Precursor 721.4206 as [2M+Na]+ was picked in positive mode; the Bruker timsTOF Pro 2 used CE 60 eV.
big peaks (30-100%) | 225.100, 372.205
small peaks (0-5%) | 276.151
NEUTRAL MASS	349.2154
FORMULA	C22H27N3O
PRECURSOR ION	C44H54N6NaO2+
SMILES	CC(C(=O)Nc1ncccc1CN1CCc2ccccc2CC1)C1CC1
